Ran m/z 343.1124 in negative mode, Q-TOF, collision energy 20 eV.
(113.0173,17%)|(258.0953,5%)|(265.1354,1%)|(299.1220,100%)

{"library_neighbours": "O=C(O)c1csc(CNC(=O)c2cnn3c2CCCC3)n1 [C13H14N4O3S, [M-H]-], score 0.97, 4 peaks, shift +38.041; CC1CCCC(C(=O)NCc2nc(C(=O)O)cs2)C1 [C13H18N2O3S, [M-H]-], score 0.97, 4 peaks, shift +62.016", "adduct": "[M-H]-", "formula": "C18H20N2O3S", "rdbe": "10", "smiles": "CC(C)c1ccc(C2CC2C(=O)NCc2nc(C(=O)O)cs2)cc1"}
